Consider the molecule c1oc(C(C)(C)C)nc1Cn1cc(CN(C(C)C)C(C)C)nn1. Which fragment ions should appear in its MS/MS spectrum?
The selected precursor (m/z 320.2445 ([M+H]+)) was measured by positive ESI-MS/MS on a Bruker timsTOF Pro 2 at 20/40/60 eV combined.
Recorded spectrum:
82.0297	68	C4H4NO+
96.0815	22	C6H10N+
109.0406	37
114.1284	212	C7H16N+
135.0561	224
138.0922	190	C8H12NO+
139.1241	35
191.1188	271
233.1660	30
278.1985	80	C14H24N5O+
292.2390	51
320.2459	999	C17H30N5O+
CCS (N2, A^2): 186.7
